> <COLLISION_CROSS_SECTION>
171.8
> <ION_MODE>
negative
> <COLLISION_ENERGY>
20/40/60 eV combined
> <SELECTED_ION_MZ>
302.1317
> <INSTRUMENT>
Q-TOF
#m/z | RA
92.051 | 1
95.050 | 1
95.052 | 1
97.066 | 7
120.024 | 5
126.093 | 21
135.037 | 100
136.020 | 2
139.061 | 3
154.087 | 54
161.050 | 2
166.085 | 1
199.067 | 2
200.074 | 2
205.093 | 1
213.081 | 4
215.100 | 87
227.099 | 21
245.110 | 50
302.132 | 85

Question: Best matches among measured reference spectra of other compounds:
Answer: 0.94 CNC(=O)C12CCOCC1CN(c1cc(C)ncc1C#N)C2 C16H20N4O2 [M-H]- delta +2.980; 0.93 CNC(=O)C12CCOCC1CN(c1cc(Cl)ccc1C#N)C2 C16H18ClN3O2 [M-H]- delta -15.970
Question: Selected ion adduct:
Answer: [M-H]-
Question: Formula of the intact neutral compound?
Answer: C16H18FN3O2
Question: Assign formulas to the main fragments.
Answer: 215.100 C13H12FN2-; 154.087 C8H12NO2-; 135.037 C7H4FN2-
Question: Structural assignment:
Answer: N(C)C(=O)C12CCOCC1CN(c1ccc(F)cc1C#N)C2
